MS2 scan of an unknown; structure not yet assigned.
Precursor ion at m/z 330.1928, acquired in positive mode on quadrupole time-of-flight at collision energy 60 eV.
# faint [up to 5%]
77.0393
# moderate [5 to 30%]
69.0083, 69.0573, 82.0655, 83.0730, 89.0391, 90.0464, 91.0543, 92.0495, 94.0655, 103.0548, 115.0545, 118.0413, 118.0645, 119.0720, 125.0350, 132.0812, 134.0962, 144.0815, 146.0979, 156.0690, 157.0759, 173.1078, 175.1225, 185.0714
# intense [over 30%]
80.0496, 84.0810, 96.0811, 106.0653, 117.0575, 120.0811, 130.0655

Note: [M+H]+ assumed; M = 330.1928 - 1.0073 = 329.1855 Da.
Candidates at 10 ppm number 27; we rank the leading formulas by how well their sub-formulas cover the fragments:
C17H23N5O2 +1.1 ppm, 100%
C12H21F2N9 -9.9 ppm, 94%
C15H22F3N5 +8.5 ppm, 90%
C14H24FN5O3 -2.4 ppm, 84%
C15H28N3O3P -4.0 ppm, 84%
Only C17H23N5O2 explains m/z 69.0083, assigning it to C2HN2O+; C12H21F2N9 does not.
Chosen: C17H23N5O2. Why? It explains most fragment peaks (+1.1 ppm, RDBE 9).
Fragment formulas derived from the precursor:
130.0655 C9H8N+, loss of C8H16N4O2
120.0811 C8H10N+, loss of C9H14N4O2
118.0645 C8H8N+, loss of C9H16N4O2
117.0575 C8H7N+, loss of C9H17N4O2
106.0653 C7H8N+, loss of C10H16N4O2
96.0811 C6H10N+, loss of C11H14N4O2
84.0810 C5H10N+, loss of C12H14N4O2
80.0496 C5H6N+, loss of C12H18N4O2
69.0083 C2HN2O+, loss of C15H23N3O
Hence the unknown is Cc1conc1NC(=O)N(C)CC1CCN(C)C1c1cccnc1, corresponding to C17H23N5O2.
